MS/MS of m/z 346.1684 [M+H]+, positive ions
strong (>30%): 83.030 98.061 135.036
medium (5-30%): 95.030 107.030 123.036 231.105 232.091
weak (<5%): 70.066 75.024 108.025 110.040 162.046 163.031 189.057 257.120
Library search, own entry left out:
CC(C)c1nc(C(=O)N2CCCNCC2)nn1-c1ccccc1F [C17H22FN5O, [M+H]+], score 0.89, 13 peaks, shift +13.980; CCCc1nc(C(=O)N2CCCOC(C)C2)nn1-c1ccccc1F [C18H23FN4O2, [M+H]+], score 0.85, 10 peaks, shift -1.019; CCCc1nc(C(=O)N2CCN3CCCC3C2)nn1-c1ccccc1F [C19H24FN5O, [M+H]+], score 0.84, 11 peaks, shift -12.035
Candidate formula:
C17H20FN5O2
Determine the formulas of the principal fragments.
257.120 C14H14FN4+, 231.105 C12H12FN4+, 98.061 C5H8NO+, 95.030 C6H4F+, 70.066 C4H8N+
Lost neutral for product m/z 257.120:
C3H7NO2
Identify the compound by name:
1-(2-fluorophenyl)-N-(1-methyl-2-oxopyrrolidin-3-yl)-5-(propan-2-yl)-1H-1,2,4-triazole-3-carboxamide
Suggested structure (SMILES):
CC(C)c1nc(C(=O)NC2CCN(C)C2=O)nn1-c1ccccc1F
Which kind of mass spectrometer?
Bruker timsTOF Pro 2
CE:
60 eV
CCS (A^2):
185.8
